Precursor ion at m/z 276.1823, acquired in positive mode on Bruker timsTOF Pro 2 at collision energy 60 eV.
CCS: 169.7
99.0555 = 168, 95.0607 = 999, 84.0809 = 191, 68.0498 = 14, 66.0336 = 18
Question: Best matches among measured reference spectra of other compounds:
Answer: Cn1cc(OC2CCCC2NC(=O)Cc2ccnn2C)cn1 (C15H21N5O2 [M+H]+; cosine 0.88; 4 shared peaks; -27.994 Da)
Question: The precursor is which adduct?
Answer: [M+H]+
Question: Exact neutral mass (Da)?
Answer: 275.1746
Question: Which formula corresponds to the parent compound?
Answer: C14H21N5O
Question: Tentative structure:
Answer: Cc1n[nH]cc1CNC1CCCC1Oc1cnn(C)c1
